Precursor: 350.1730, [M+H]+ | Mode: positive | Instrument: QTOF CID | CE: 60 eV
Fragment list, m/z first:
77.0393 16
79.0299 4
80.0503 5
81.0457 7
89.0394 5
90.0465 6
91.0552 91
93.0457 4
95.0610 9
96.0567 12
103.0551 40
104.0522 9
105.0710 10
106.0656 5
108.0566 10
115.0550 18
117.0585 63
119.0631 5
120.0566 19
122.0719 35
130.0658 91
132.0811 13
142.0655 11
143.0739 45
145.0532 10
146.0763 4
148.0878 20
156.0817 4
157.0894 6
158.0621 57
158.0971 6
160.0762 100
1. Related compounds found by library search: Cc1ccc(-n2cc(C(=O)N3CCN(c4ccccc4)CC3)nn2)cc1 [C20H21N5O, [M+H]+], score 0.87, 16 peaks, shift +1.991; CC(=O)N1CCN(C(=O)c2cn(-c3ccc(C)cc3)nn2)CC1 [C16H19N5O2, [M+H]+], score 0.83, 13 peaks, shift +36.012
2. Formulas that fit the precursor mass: C18H19N7O (+1.8 ppm), C17H24ClN5O (-3.5 ppm), C13H25FN5O3P (-6.2 ppm), C10H26ClF2N7S (+8.7 ppm); 49 CHNOPSFCl formulas within 10 ppm
3. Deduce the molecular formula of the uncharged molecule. C18H19N7O
4. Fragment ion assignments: 148.0878 C8H10N3+; 145.0532 C7H5N4+; 122.0719 C6H8N3+; 120.0566 C6H6N3+; 108.0566 C5H6N3+; 96.0567 C4H6N3+; 91.0552 C7H7+; 77.0393 C6H5+
5. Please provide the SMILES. c1(-n2cc(C(=O)N3CCN(c4cccnn4)CC3)nn2)ccc(C)cc1
